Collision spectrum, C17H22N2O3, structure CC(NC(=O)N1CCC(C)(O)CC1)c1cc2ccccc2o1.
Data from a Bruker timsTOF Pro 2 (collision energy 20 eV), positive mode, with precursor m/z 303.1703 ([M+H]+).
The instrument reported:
303.1708 17 C17H23N2O3+
285.1600 9 C17H21N2O2+
185.1288 24 C9H17N2O2+
167.1184 23 C9H15N2O+
159.1132 5 C7H15N2O2+
145.0651 100 C10H9O+
142.0866 63 C7H12NO2+
141.1028 19 C7H13N2O+
124.0762 11 C7H10NO+
116.1074 3 C6H14NO+
98.0970 15 C6H12N+
82.0655 4 C5H8N+
CCS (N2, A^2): 175.8
